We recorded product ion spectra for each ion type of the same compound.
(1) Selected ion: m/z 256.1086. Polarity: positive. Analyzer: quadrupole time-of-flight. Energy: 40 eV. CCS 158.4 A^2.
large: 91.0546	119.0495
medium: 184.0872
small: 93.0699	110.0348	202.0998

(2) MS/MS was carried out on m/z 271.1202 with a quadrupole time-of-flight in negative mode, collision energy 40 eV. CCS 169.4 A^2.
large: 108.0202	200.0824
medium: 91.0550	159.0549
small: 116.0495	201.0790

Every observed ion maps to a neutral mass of 272.1279 from 256.1086 as [M+H-NH3]+, 272.1275 from 271.1202 as [M-H]-.
Question: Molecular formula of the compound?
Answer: C14H16N4O2
Question: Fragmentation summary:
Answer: from the [M+H-NH3]+ precursor, 184.0872 C11H10N3+; 119.0495 C8H7O+; 110.0348 C4H4N3O+; 91.0546 C7H7+
Question: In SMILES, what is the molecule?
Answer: Cc1ccc(C(=O)Nc2ccn(CCC(N)=O)n2)cc1
